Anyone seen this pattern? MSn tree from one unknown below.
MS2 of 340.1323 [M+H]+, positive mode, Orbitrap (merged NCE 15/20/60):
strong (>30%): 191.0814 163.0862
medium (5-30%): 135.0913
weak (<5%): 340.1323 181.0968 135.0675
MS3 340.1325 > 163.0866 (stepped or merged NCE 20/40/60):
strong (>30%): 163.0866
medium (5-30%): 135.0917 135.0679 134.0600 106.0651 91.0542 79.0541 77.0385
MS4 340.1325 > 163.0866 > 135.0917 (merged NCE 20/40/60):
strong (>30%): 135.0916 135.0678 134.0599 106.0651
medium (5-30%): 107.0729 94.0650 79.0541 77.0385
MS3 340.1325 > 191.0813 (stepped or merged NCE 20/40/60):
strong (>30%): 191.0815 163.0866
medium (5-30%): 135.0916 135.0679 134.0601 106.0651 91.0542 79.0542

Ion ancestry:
C15H22N3O4S+ -(C6H11NO3S)-> C9H11N2O+ -(CO)-> C8H11N2+
C15H22N3O4S+ -(C5H11NO2S)-> C10H11N2O2+
FORMULA: C15H21N3O4S
SMILES: CSCCC(NC(=O)Cn1nc2c(cc1=O)CCCC2)C(=O)O
